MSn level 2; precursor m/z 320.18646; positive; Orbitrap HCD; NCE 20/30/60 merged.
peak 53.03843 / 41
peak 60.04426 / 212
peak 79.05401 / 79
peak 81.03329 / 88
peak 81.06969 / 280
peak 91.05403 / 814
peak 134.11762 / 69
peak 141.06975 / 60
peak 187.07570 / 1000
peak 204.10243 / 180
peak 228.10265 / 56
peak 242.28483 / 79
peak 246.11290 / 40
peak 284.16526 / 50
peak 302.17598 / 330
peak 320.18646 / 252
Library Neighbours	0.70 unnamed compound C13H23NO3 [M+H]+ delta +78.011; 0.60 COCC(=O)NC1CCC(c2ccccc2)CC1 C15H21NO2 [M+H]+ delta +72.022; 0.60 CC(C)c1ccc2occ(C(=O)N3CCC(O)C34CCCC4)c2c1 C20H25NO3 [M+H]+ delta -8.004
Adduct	[M+H-H2O]+
Neutral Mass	337.1889
Formula	C18H27NO5
Fragments	302.17598 C18H24NO3+; 187.07570 C12H11O2+; 91.05403 C7H7+; 81.06969 C6H9+; 60.04426 C2H6NO+
Smiles	CC(C)(O)CC(CO)NC(=O)CC(O)CC(=O)Cc1ccccc1
